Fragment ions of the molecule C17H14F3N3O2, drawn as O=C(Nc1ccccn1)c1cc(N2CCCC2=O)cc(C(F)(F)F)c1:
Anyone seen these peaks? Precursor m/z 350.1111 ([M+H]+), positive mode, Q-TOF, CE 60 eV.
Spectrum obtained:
m/z: 78.0345, rel_int: 44
m/z: 131.0731, rel_int: 18, label: C9H9N+
m/z: 172.0373, rel_int: 53, label: C8H5F3N+
m/z: 173.0456, rel_int: 21, label: C8H6F3N+
m/z: 180.0623, rel_int: 23, label: C10H8F2N+
m/z: 186.0165, rel_int: 21, label: C8H3F3NO+
m/z: 200.0324, rel_int: 28, label: C9H5F3NO+
m/z: 228.0634, rel_int: 100, label: C11H9F3NO+
